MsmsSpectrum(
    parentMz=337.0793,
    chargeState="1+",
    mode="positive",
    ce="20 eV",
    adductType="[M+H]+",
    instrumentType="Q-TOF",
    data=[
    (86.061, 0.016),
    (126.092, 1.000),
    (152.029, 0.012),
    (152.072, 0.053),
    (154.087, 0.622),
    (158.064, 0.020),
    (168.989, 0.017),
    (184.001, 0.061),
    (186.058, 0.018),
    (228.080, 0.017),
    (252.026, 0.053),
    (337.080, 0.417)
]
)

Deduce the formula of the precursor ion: C14H17N4O2S2+. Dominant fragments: 184.001 C6H6N3S2+, 154.087 C8H12NO2+, 126.092 C7H12NO+. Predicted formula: C14H16N4O2S2. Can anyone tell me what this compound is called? 2-(2-oxopyrrolidin-1-yl)-N-[3-(thiophen-2-yl)-1,2,4-thiadiazol-5-yl]butanamide. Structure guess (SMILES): CCC(C(=O)Nc1nc(-c2cccs2)ns1)N1CCCC1=O.
